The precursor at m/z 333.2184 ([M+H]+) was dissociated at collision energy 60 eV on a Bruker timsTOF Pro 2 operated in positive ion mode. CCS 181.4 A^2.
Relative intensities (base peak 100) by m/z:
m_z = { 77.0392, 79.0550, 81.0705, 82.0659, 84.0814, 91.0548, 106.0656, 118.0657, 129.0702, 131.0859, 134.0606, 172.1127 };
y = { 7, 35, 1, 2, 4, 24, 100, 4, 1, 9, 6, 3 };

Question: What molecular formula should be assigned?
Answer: C19H28N2O3
Question: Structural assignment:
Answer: NC(=O)C(c1ccccc1)N1CCC(OCC2CCCCO2)CC1
